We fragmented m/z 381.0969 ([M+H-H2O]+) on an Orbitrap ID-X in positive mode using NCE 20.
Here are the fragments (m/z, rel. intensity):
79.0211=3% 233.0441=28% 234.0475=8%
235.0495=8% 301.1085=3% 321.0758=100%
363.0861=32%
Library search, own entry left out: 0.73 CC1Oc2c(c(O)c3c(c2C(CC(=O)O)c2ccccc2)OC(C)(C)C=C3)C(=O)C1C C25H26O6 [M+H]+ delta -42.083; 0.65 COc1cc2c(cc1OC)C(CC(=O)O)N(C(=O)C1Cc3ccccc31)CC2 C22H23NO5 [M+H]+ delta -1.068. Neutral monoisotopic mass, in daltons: 398.1002. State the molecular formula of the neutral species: C21H18O8. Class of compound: Benzenoids / Naphthacenes. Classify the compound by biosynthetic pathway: Polyketides > Polycyclic aromatic polyketides > Anthracyclines. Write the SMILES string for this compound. c1(O)c2c(c(O)c3c1C(O)CC(O)(C(C)=O)C3)C(=O)c1cccc(OC)c1C2=O. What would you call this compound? Daunomycinone.
